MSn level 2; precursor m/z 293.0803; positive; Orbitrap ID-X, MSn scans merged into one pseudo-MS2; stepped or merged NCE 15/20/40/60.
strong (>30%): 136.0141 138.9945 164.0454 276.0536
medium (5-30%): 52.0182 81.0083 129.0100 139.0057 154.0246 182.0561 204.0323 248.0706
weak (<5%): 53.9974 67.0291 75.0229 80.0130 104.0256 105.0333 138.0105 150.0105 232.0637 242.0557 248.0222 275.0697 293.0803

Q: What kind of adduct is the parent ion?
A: [M+H]+
Q: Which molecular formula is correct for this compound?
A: C13H13ClN4O2
Q: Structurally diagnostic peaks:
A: 105.0333 = benzoyl
Q: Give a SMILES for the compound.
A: CCn1cc(NC(=O)c2ccc(Cl)cc2)c(C(N)=O)n1
